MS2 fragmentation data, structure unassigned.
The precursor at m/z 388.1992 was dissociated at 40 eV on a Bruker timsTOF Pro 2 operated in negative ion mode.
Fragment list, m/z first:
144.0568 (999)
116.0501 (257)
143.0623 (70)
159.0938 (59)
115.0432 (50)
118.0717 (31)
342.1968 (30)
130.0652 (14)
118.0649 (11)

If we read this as [M+HCOO]-, the neutral should be 388.1992 - 44.9982 = 343.2010 Da.
Mass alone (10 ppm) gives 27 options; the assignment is C18H25N5O2, error +0.5 ppm, RDBE 9.
How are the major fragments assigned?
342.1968 C18H24N5O2-, loss of formic acid from the adduct (CH2O2)
159.0938 C10H11N2-, loss of C9H15N3O4
144.0568 C8H6N3-, loss of C11H20N2O4
143.0623 C9H7N2-, loss of C10H19N3O4
116.0501 C8H6N-, loss of C11H20N4O4
Annotation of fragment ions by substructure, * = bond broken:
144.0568 *c1ccc(-n2ccnn2)cc1
116.0501 *NC(C)c1ccc(*)cc1
Answer: 3-{[1-(methoxymethyl)cyclobutyl]methyl}-1-{1-[4-(1H-1,2,3-triazol-1-yl)phenyl]ethyl}urea; C18H25N5O2; COCC1(CNC(=O)NC(C)c2ccc(-n3ccnn3)cc2)CCC1
